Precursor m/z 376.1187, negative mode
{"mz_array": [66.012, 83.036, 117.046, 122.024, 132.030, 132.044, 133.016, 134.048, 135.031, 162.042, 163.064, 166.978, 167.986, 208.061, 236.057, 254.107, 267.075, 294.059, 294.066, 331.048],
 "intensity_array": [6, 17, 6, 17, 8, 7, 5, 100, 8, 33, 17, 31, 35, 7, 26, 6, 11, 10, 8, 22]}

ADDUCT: [M-H]-
NEUTRAL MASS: 377.1255
FORMULA: C17H20ClN5O3
PRECURSOR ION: C17H19ClN5O3-
FRAGMENTS: 331.048 C14H10ClN5O3-; 162.042 C6H4N5O-; 134.048 C5H4N5-
SMILES: CCOc1c(Cl)cc(CNc2cc(COC)nc3ncnn23)cc1OC
NAME: N-[(3-chloro-4-ethoxy-5-methoxyphenyl)methyl]-5-(methoxymethyl)-[1,2,4]triazolo[1,5-a]pyrimidin-7-amine
INSTRUMENT: Bruker timsTOF Pro 2
COLLISION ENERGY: 60 eV
CCS: 195.7
